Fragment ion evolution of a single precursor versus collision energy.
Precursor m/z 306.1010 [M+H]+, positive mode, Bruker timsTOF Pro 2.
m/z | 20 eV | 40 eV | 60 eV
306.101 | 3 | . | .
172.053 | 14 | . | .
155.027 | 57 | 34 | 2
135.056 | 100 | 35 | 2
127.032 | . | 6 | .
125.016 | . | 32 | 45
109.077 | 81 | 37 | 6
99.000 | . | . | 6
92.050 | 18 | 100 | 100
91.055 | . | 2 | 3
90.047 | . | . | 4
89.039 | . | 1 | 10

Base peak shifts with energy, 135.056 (C7H7N2O+) first, then 92.050 (C6H6N+) at the top of the ramp.
What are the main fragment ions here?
172.053 C8H11ClNO+, 155.027 C8H8ClO+, 135.056 C7H7N2O+, 125.016 C7H6Cl+, 109.077 C6H9N2+, 92.050 C6H6N+, 89.039 C7H5+
Composition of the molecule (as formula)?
C15H16ClN3O2
Structure, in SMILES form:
COc1cccc(Cl)c1CNC(=O)NCc1ccccn1
